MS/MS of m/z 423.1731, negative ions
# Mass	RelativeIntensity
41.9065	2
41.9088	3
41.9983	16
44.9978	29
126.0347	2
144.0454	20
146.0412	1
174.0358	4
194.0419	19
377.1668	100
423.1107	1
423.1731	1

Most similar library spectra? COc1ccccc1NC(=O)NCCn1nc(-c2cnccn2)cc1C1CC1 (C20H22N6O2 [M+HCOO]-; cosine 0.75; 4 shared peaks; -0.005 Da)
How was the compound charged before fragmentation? [M+HCOO]-
Which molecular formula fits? C20H24F2N2O3
Ion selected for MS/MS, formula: C21H25F2N2O5-
Which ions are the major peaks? 377.1668 C20H23F2N2O3-, 194.0419 C10H6F2NO-, 144.0454 C9H6NO-
Predicted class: Quinolines and derivatives / Quinoline carboxamides
Which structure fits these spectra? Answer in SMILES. CC(C)(O)C1CCC(NC(=O)c2cnc3cc(OC(F)F)ccc3c2)CC1
What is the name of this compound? HPGDS inhibitor 2
Instrument: Orbitrap ID-X, MSn scans merged into one pseudo-MS2
Energy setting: NCE 15/20/40/60 merged
